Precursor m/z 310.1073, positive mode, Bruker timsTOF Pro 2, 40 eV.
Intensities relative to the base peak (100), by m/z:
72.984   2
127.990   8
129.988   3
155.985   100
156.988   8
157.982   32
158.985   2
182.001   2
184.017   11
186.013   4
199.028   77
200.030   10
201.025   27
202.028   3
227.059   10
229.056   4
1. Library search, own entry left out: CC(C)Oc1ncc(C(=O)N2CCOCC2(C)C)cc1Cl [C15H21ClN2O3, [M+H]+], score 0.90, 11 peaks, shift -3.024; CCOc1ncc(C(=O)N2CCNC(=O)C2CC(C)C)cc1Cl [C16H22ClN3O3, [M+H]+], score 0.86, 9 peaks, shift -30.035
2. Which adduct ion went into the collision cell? [M+H]+
3. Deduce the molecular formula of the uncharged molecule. C13H16ClN5O2
4. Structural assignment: CCOc1ncc(C(=O)NCCn2cnnc2C)cc1Cl
